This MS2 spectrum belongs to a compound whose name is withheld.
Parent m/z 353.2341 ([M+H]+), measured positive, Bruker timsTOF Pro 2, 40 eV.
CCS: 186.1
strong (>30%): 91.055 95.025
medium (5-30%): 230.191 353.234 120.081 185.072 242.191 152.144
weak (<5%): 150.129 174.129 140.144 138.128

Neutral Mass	352.2263
Precursor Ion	C21H29N4O+
Fragments	230.191 C16H24N+; 185.072 C11H9N2O+; 120.081 C8H10N+; 95.025 C4H3N2O+; 91.055 C7H7+
Diagnostic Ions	91.055 = benzyl/tropylium
Formula	C21H28N4O
Rdbe	10
Groups	amide; tertiary amine; benzene ring; piperidine; pyrazole
Smiles	CC1(C)CN(C(=O)c2cn[nH]c2)C1C1CCN(Cc2ccccc2)CC1
